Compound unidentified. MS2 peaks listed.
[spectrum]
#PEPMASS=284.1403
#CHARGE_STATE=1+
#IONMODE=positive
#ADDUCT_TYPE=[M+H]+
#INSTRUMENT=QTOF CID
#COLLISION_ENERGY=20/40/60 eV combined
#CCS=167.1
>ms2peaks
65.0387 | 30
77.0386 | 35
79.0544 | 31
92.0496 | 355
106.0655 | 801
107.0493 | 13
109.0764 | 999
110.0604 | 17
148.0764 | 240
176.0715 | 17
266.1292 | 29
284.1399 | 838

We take [M+H]+, so the intact neutral weighs 284.1403 - 1.0073 = 283.1330 Da.
We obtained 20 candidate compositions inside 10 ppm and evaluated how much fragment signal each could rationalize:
C13H18FN3O3 -0.7 ppm, 99%
C16H17N3O2 +3.3 ppm, 100%
C13H21N3O2S -8.6 ppm, 99%
Formula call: C16H17N3O2 | +3.3 ppm | RDBE 10
Fragments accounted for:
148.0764 C9H10NO+, loss of C7H8N2O
109.0764 C6H9N2+, loss of C10H9NO2
106.0655 C7H8N+, loss of C9H10N2O2
92.0496 C6H6N+, loss of C10H12N2O2
77.0386 C6H5+, loss of C10H13N3O2; phenyl
This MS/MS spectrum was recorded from CC(=O)Nc1ccc(CC(=O)Nc2cc(C)ccn2)cc1, which has the formula C16H17N3O2.
